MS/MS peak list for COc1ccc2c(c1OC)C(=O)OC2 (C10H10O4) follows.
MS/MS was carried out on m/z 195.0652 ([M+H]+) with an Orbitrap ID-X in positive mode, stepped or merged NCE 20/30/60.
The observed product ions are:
45.0335 5
77.0384 6 C6H5+
78.0462 11 C6H6+
79.0540 14 C6H7+
91.0541 5 C7H7+
95.0489 23 C6H7O+
105.0333 16 C7H5O+
106.0411 5 C7H6O+
134.0362 11 C8H6O2+
135.0440 6 C8H7O2+
151.0389 18 C8H7O3+
162.0312 21 C9H6O3+
163.0390 4 C9H7O3+
179.0340 8 C9H7O4+
180.0420 57 C9H8O4+
195.0654 100 C10H11O4+
